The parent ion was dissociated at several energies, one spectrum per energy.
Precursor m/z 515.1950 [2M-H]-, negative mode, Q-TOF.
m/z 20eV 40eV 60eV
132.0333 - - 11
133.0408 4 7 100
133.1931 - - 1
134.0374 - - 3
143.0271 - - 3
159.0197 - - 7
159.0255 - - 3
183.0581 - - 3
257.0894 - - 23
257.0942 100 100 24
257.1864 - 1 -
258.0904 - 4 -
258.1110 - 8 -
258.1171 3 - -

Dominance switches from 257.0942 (C14H13N2O3-) to 133.0408 (C7H5N2O-) across the collision energy range.
FRAGMENTS	257.0942 C14H13N2O3-; 133.0408 C7H5N2O-; 132.0333 C7H4N2O-
FORMULA	C14H14N2O3
SMILES	N#Cc1ccc(O)c(NC(=O)C2CC3CCC2O3)c1
